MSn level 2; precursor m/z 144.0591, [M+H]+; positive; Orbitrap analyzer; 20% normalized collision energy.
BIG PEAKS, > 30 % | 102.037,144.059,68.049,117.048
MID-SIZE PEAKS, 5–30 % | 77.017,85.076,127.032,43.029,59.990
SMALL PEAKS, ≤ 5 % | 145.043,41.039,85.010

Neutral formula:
C5H9N3S
Propose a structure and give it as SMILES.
N#CCCCSC(=N)N
Common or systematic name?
Kevetrin
